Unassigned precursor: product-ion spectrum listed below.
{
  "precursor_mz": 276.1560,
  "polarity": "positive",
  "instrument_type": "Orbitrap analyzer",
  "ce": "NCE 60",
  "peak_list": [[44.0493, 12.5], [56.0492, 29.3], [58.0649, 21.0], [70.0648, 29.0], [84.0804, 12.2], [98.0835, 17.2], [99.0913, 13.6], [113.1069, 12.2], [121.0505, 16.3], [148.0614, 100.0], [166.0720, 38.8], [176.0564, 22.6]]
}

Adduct [M+H]+ -> M = 276.1560 - 1.0073 = 275.1487 Da
Neutral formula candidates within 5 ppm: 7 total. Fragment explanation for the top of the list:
C12H25N3S2 -1.0 ppm, 45%
C7H17F4N7 +2.1 ppm, 45%
C11H21N3O5 +2.2 ppm, 45%
C12H17N7O -2.7 ppm, 100%
Since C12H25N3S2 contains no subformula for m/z 148.0614, and C12H17N7O yields C6H6N5+, the latter is preferred.
Of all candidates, C12H17N7O explains the product ions best (-2.7 ppm, RDBE 8).
Main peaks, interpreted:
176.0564 C7H6N5O+, loss of C5H12N2
148.0614 C6H6N5+, loss of C6H12N2O
121.0505 C5H5N4+, loss of C7H13N3O
98.0835 C5H10N2+, loss of C7H8N5O
70.0648 C4H8N+, loss of C8H10N6O
58.0649 C3H8N+, loss of C9H10N6O
56.0492 C3H6N+, loss of C9H12N6O
Pretty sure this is n1(CC(=O)N2CCNCC2C)cnc2c(N)ncnc21 - formula checks out as C12H17N7O.
